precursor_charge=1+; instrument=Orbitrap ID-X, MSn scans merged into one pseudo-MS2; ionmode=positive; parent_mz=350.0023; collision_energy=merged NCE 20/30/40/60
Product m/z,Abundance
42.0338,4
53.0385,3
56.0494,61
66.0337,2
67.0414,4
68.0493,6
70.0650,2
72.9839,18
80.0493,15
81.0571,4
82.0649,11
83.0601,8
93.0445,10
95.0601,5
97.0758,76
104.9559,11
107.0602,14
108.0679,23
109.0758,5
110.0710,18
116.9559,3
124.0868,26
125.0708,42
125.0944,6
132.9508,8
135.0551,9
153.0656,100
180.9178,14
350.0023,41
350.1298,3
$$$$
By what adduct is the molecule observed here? [M+H]+. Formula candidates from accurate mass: C12H5ClFN7OS (+0.4 ppm), C11H12ClN3O4S2 (-2.2 ppm), C11H9ClF5NO2S (-3.6 ppm); 59 CHNOPSFCl formulas within 5 ppm. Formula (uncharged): C11H12ClN3O4S2. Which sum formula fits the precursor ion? C11H13ClN3O4S2+. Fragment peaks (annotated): 153.0656 C7H9N2O2+; 125.0708 C6H9N2O+; 97.0758 C5H9N2+. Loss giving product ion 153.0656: C4H4ClNO2S2. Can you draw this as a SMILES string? Clc1ccc(S(=O)(=O)NC(C(=O)O)c2cnn(C)c2C)s1.
